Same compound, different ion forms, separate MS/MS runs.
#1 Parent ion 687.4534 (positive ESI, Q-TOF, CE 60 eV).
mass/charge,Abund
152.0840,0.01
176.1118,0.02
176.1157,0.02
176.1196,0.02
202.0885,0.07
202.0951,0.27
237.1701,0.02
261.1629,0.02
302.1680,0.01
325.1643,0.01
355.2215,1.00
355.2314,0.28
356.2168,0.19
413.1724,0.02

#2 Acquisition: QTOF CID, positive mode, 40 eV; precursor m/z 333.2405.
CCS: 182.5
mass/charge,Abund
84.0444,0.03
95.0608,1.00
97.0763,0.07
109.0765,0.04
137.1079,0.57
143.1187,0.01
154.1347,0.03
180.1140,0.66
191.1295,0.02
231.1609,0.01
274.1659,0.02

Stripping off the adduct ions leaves 332.2321 from 687.4534 as [2M+Na]+, 332.2332 from 333.2405 as [M+H]+.
What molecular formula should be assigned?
C17H28N6O
Fragment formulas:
from the [M+H]+ precursor, 180.1140 C9H14N3O+; 137.1079 C8H13N2+; 109.0765 C6H9N2+; 97.0763 C5H9N2+; 95.0608 C5H7N2+
Resolved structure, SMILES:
CCCN(Cc1cnn(C)c1)C(=O)NC(C)Cn1nc(C)cc1C
